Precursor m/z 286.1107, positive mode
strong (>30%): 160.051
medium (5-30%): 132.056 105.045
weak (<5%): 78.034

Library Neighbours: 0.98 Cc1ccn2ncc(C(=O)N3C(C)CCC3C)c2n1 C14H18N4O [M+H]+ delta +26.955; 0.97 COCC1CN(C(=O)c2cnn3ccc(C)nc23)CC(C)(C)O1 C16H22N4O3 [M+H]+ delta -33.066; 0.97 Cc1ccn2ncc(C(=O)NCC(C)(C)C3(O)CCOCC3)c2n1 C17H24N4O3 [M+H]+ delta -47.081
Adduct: [M+H]+
Neutral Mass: 285.1026
Formula: C14H12FN5O
Precursor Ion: C14H13FN5O+
Smiles: Cc1ccn2ncc(C(=O)NCc3ccc(F)cn3)c2n1
Instrument: Bruker timsTOF Pro 2
Collision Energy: 40 eV
Ccs: 163.4
